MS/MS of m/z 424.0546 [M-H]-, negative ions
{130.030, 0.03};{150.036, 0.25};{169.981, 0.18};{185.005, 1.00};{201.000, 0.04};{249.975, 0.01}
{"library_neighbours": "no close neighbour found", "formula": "C18H17ClFN3O4S", "smiles": "c1(NC(C)=O)cc(F)c(S(=O)(=O)N2c3ccccc3NC(=O)C2(C)C)cc1Cl", "instrument": "Bruker timsTOF Pro 2", "collision_energy": "40 eV", "ccs": "179.5"}
